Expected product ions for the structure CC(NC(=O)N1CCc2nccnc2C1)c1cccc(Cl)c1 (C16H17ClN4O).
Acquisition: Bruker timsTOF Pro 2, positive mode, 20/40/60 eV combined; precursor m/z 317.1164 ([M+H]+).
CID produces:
mz_values: [77.0396,92.0501,103.0549,107.0610,119.0613,134.0721,136.0875,139.0316,162.0668,179.0931,317.1172]
intensity_values: [11.7,3.7,42.1,9.0,28.9,10.9,9.3,71.4,100.0,41.2,8.2]
CCS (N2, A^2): 176.5
